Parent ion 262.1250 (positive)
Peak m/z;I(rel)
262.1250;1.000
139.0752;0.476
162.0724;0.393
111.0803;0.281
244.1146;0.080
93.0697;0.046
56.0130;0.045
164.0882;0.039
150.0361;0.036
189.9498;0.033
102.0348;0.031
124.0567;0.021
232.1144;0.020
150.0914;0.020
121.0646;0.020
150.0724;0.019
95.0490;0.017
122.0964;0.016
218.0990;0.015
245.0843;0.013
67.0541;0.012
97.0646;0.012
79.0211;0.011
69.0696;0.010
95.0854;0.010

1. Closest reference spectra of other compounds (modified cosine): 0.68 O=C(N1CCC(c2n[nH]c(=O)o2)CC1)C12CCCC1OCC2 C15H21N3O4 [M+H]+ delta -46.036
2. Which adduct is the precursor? [M+H]+
3. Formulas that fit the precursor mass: C12H17F2NO3 (+0.3 ppm), C7H18ClF2N5O (+3.6 ppm), C15H19NOS (-3.9 ppm), C6H18F2N5O2P (+4.2 ppm), C15H16FNO2 (+4.7 ppm); 8 CHNOPSFCl formulas within 5 ppm
4. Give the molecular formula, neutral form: C12H17F2NO3
5. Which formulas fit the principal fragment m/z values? 244.1146 C12H16F2NO2+; 162.0724 C7H10F2NO+; 139.0752 C8H11O2+; 111.0803 C7H11O+; 93.0697 C7H9+
6. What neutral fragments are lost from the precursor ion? H2O (water) to 244.1146
7. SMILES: C1C2COC(C)(C)C12C(=O)N1CC(OC(F)F)C1
8. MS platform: Orbitrap ID-X
9. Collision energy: NCE 20%
